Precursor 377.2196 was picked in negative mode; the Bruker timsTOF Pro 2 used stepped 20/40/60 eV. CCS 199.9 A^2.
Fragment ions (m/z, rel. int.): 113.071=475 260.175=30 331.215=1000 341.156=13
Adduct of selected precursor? [M+HCOO]-
Neutral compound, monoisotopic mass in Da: 332.2212
From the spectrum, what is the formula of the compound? C18H28N4O2
Give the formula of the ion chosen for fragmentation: C19H29N4O4-
Can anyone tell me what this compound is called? N-({4-[(diethylamino)methyl]phenyl}methyl)-5-oxo-1,4-diazepane-1-carboxamide
In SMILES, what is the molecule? CCN(CC)Cc1ccc(CNC(=O)N2CCNC(=O)CC2)cc1
